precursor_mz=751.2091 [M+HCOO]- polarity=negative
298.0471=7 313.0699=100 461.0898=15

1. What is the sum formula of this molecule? C33H38O17
2. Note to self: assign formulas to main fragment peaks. 461.0898 C25H17O9-; 298.0471 C16H10O6-
3. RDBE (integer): 15
4. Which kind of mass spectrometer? Orbitrap ID-X
5. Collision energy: 30% (normalized)
